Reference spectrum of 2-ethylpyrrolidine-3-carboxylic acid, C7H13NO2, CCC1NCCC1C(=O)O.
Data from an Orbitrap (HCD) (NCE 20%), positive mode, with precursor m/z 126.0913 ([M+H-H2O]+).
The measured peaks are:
41.0384 [4]
55.0540 [4]
58.0649 [13]
69.0331 [62]
98.0597 [4]
98.0961 [17]
126.0910 [100]
